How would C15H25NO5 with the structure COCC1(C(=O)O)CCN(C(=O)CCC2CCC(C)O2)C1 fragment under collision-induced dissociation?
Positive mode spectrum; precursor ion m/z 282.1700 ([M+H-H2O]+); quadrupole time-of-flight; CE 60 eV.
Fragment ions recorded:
mz 77.039 intensity 100 "C6H5+"; mz 79.055 intensity 65 "C6H7+"; mz 81.071 intensity 61 "C6H9+"; mz 82.066 intensity 19 "C5H8N+";
mz 85.029 intensity 26 "C4H5O2+"; mz 91.055 intensity 67 "C7H7+"; mz 93.070 intensity 37 "C7H9+"; mz 94.066 intensity 15 "C6H8N+";
mz 96.082 intensity 9 "C6H10N+"; mz 109.066 intensity 23 "C7H9O+"; mz 110.097 intensity 10 "C7H12N+"; mz 136.077 intensity 15 "C8H10NO+"
Ion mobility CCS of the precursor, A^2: 167.7
